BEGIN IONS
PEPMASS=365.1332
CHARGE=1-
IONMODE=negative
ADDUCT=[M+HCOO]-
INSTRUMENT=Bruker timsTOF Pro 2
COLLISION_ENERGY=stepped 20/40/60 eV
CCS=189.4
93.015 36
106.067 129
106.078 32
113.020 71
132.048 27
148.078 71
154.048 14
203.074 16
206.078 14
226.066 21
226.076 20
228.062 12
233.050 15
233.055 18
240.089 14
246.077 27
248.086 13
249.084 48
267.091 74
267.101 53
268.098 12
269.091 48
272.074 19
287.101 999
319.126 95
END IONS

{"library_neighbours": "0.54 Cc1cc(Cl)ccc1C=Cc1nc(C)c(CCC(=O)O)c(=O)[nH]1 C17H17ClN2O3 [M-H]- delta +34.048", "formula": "C17H18F2N2O2", "precursor_ion": "C18H19F2N2O4-", "fragments": "319.126 C17H17F2N2O2-; 287.101 C16H13F2N2O-; 106.067 C7H8N-", "neutral_losses": "CH2O2 (formic acid from the adduct) to 319.126", "groups": "amide; methoxy; benzene ring; aryl fluoride", "smiles": "COCC(NC(=O)c1[nH]ccc1C1CC1)c1ccc(F)c(F)c1"}
